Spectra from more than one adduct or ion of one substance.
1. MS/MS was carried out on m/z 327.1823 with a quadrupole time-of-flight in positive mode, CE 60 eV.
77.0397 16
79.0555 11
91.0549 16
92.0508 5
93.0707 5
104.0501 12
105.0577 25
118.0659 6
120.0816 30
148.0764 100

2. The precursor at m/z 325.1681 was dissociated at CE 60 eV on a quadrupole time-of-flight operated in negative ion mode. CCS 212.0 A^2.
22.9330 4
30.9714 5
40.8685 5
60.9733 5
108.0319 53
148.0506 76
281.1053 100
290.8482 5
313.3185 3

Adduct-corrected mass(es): 326.1750 from 327.1823 as [M+H]+; 326.1754 from 325.1681 as [M-H]-.
Which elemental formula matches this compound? C18H22N4O2
Exercise: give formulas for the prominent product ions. from the [M-H]- precursor, 281.1053 C15H13N4O2-, 148.0506 C7H6N3O-, 108.0319 C5H4N2O-
Proposed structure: C1CCC1c1nc(CNC(=O)c2ccc(N(C)C)cc2)cc(=O)[nH]1
